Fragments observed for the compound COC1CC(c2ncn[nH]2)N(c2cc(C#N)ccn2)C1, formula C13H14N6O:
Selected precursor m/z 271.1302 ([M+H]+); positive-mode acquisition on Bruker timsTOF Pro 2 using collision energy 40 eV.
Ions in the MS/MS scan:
+ (0-5%)	156.0566	70.0405	142.0532	117.0458
++ (5-30%)	176.0829	143.0609	78.0348	202.0985
+++ (30-100%)	170.0719	144.0563	120.0564	103.0298
